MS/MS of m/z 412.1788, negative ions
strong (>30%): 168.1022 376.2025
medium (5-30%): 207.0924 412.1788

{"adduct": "[M+Cl]-", "formula": "C23H27N3O2", "fragments": "376.2025 C23H26N3O2-; 207.0924 C14H11N2-; 168.1022 C9H14NO2-", "smiles": "O=C(NC1CCCCCC1CO)C(c1ccccc1)n1cnc2ccccc21", "instrument": "Orbitrap ID-X", "collision_energy": "NCE 20%"}
